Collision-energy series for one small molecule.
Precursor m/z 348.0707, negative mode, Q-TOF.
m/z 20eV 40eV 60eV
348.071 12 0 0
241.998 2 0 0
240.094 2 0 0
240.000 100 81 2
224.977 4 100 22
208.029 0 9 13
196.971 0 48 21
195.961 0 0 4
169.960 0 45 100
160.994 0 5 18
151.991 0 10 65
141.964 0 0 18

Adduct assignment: [M-H]-. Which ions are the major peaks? 240.000 C9H7ClN3OS-, 224.977 C8H4ClN3OS-, 208.029 C9H7ClN3O-. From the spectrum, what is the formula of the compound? C15H16ClN5OS. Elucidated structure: COc1ccc(Cl)cc1-c1nnc(SCCc2ccnn2C)[nH]1.
